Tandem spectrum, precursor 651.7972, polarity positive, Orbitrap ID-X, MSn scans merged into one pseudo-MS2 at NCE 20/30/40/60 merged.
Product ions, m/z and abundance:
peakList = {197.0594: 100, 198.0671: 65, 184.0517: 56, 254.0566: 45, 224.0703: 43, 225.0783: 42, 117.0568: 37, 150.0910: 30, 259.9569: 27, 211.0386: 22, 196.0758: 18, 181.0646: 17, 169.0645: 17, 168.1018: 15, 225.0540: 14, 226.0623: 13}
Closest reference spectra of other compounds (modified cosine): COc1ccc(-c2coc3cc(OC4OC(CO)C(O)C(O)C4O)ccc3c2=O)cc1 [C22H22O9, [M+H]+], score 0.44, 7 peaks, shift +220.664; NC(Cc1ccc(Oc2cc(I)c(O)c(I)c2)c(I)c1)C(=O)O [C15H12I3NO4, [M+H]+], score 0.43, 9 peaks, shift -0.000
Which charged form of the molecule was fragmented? [M+H]+
Which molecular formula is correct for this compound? C15H12I3NO4
Exercise: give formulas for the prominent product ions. 259.9569 C8H7INO+
How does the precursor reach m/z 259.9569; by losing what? C7H6I2O3
RDB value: 9
Assign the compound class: Carboxylic acids and derivatives / Amino acids, peptides, and analogues
Natural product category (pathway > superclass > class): Amino acids and Peptides > Small peptides > Aminoacids
Please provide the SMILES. NC(Cc1cc(I)c(Oc2ccc(O)c(I)c2)c(I)c1)C(=O)O
Which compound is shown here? liothyronine
Family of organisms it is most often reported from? Hominidae
